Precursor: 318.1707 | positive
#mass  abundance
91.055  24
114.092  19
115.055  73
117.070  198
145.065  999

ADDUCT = [M+H]+
FORMULA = C18H23NO4
PRECURSOR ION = C18H24NO4+
FRAGMENTS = 145.065 C10H9O+; 117.070 C9H9+; 115.055 C9H7+
RDBE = 8
GROUPS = carboxylic acid, amide, benzene ring
SMILES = O=C(O)CCN(CC1CCCO1)C(=O)c1ccc2c(c1)CCC2
INSTRUMENT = Bruker timsTOF Pro 2
COLLISION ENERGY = 40 eV
CCS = 177.3
